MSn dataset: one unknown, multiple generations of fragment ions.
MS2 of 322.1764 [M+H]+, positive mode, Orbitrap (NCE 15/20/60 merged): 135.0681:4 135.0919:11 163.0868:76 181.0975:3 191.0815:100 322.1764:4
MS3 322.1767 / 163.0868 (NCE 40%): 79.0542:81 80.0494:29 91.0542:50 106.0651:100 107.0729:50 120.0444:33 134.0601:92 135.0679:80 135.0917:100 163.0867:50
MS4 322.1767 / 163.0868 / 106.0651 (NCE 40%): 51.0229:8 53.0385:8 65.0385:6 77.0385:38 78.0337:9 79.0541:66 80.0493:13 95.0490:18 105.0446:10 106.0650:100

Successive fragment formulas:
C16H24N3O4+, minus C7H13NO3 gives C9H11N2O+, minus C2H3NO gives C7H8N+
Q: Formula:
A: C16H23N3O4
Q: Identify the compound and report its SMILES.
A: CCC(C)C(NC(=O)Cn1nc2c(cc1=O)CCCC2)C(=O)O
